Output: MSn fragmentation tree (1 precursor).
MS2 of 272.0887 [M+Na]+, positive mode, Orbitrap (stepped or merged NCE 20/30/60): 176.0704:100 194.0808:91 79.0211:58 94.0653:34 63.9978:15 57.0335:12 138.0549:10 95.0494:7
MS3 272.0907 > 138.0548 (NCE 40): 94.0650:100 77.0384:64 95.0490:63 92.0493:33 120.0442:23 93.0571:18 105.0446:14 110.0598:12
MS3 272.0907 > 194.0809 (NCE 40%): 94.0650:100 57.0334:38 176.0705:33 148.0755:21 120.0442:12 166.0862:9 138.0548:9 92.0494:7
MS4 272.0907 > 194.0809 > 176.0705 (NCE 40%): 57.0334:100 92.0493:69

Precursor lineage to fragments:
C13H15NNaO4+ -(C3H3NaO)-> C10H12NO3+ -(H2O)-> C10H10NO2+
{"formula": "C13H15NO4", "smiles": "COc1ccc(C)cc1N1CC(C(=O)O)CC1=O"}
